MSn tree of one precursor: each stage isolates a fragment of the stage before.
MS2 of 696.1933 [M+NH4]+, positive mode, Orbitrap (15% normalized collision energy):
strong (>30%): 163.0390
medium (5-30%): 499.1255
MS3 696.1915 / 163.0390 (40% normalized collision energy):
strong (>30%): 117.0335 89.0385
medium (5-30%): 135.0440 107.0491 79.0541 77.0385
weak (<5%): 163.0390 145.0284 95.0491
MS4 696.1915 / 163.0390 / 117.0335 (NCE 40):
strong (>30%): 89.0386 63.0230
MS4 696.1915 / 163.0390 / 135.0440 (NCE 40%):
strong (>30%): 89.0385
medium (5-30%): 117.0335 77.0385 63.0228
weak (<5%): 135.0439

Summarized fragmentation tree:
C34H34NO15+, minus C25H27NO12 gives C9H7O3+, minus CH2O2 gives C8H5O+
C34H34NO15+, minus C25H27NO12 gives C9H7O3+, minus CO gives C8H7O2+
- Which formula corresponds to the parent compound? C34H30O15
- Give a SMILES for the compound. O=C(C=Cc1ccc(O)c(O)c1)OC1CC(O)(C(=O)O)CC(OC(=O)C=Cc2ccc(O)c(O)c2)C1OC(=O)C=Cc1ccc(O)c(O)c1
- Name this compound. 3,4,5-tricaffeoylquinic acid
- Found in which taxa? Ipomoea batatas, Artemisia annua
